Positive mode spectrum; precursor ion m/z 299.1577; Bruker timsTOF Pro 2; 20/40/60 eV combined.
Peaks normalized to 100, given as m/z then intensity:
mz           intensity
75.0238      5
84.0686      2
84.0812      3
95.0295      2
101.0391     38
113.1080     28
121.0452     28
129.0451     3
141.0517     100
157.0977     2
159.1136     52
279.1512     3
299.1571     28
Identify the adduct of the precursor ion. [M+H]+
Which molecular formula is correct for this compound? C15H20F2N2O2
Give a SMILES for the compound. C(C)(c1ccc(F)cc1F)N1CCN(C(C)C(=O)O)CC1
Name: 2-{4-[1-(2,4-difluorophenyl)ethyl]piperazin-1-yl}propanoic acid
